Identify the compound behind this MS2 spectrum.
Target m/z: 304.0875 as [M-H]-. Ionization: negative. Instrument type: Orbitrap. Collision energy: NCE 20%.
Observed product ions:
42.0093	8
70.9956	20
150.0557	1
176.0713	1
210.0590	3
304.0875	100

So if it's [M-H]-, the molecule itself is 304.0875 + 1.0073 = 305.0948 Da.
Elemental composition C13H15N5O2S (+0.4 ppm, RDBE 9), picked from 26 formulas within 5 ppm.
Working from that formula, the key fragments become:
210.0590 C10H12NO2S-, loss of C3H2N4
70.9956 C3H3S-, loss of C10H11N5O2
Taken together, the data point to S1CCN(C(=O)c2ccc(OC)cc2)C(c2nn[nH]n2)C1 (C13H15N5O2S).
